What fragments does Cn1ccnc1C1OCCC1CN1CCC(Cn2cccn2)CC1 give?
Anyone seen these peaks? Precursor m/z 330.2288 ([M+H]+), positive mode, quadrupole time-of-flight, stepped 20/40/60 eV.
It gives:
330.2294[1000] C18H28N5O+
178.1348[561] C10H16N3+
110.0967[436] C7H12N+
135.0921[293] C8H11N2+
165.1028[280] C9H13N2O+
149.1080[77] C9H13N2+
81.0700[77] C6H9+
79.0543[50] C6H7+
262.1917[39] C15H24N3O+
81.0448[39] C4H5N2+
134.0844[37] C8H10N2+
167.1169[34] C9H15N2O+
